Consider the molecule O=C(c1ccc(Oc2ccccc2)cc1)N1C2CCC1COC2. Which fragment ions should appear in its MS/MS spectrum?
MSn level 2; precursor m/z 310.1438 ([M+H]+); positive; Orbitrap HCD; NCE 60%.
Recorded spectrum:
197.0596:100 141.0695:54 115.0538:6 169.0646:4
